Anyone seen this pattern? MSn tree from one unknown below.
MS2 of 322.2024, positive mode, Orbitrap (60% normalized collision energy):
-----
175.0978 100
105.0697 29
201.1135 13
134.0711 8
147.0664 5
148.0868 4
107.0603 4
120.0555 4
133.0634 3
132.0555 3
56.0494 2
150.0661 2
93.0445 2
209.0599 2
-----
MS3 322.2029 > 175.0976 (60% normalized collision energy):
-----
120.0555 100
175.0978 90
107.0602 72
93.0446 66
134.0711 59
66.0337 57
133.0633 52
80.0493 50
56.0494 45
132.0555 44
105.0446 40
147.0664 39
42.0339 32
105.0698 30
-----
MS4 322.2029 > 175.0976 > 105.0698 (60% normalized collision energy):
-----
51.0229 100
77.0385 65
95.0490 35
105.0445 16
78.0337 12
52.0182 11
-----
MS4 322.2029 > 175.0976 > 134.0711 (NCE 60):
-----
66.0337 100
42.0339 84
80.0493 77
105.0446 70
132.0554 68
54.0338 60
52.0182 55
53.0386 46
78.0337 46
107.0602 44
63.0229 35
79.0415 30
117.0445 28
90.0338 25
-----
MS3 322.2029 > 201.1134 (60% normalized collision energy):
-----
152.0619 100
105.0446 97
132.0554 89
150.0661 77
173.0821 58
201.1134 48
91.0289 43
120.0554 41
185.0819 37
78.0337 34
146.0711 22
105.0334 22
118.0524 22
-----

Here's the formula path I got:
C19H24N5+ -(C10H13N)-> C9H11N4+ -(CH2N4)-> C8H9+
C19H24N5+ -(C10H13N)-> C9H11N4+ -(C2H3N)-> C7H8N3+
C19H24N5+ -(C8H11N)-> C11H13N4+
ADDUCT: [M+H]+
FORMULA: C19H23N5
SMILES: Cc1cc2c(N3CCN(CCc4ccccc4)CC3)nccn2n1
NAME: 1-{2-methylpyrazolo[1,5-a]pyrazin-4-yl}-4-(2-phenylethyl)piperazine
